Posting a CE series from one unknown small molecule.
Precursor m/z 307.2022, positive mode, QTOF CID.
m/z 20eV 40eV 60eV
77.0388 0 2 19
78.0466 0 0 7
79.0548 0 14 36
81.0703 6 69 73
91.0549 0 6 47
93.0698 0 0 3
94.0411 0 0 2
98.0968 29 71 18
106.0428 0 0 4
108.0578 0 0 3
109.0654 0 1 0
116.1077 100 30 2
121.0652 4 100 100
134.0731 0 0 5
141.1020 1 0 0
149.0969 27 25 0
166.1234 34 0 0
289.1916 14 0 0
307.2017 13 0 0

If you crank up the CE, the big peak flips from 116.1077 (C6H14NO+) to 121.0652 (C8H9O+).
In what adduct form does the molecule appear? [M+H]+
For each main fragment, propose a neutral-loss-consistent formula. 289.1916 C17H25N2O2+; 166.1234 C10H16NO+; 149.0969 C10H13O+; 121.0652 C8H9O+; 116.1077 C6H14NO+; 98.0968 C6H12N+; 91.0549 C7H7+; 81.0703 C6H9+
Q: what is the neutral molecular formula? C17H26N2O3
Tentative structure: O(C)c1cccc(CC(C)NC(=O)NCC2CCCC2O)c1
